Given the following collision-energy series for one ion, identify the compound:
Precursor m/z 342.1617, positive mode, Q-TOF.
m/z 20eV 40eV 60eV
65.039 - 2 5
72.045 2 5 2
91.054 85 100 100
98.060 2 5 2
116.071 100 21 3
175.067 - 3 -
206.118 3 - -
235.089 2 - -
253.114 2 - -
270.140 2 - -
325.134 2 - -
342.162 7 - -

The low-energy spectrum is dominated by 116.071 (C5H10NO2+), the high-energy spectrum by 91.054 (C7H7+).
- So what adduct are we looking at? [M+H]+
- What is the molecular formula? C19H20FN3O2
- What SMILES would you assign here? c1(NCCNC(=O)C(C)OCc2ccccc2)cccc(F)c1C#N
